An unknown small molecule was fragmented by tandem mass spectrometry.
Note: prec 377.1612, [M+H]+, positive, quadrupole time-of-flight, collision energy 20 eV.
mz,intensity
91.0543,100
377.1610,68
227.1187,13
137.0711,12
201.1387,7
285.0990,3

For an [M+H]+ ion, the uncharged species has mass 377.1612 - 1.0073 = 376.1539 Da.
Candidate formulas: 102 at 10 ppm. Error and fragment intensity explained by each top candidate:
C14H20N10OS -0.8 ppm, 100%
C21H20N4O3 +1.0 ppm, 100%
C18H21FN4O4 -2.0 ppm, 100%
Fragment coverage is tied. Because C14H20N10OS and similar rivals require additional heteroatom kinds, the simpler C21H20N4O3 is chosen (+1.0 ppm; RDBE 14).
Annotated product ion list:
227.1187 C14H15N2O+, loss of C7H6N2O2
201.1387 C13H17N2+, loss of C8H4N2O3
137.0711 C7H9N2O+, loss of C14H12N2O2
91.0543 C7H7+, loss of C14H14N4O3; benzyl/tropylium
Observed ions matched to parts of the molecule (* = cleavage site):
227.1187 *C(=O)c1cnn(Cc2ccccc2)c1C(C)C
201.1387 *c1cnn(Cc2ccccc2)c1C(C)C
137.0711 *C(=O)c1cnn(*)c1C(C)C
91.0543 *Cc1ccccc1
The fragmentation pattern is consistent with CC(C)c1c(C(=O)Nc2ccc3oc(=O)[nH]c3c2)cnn1Cc1ccccc1, formula C21H20N4O3.
A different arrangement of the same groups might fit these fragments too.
